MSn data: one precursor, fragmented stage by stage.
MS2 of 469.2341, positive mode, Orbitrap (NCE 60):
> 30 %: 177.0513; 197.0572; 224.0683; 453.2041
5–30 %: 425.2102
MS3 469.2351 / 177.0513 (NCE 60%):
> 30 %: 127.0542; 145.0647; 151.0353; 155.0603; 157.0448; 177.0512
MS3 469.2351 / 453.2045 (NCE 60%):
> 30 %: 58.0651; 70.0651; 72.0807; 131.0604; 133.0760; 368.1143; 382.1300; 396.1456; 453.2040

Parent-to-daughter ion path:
C27H29N6O2+, minus CH4 gives C26H25N6O2+
Adduct: [M+H]+
Formula: C27H28N6O2
Smiles: COc1ccc(-c2nc3ccc(-c4nc5ccc(N6CCN(C)CC6)cc5[nH]4)cc3[nH]2)cc1OC
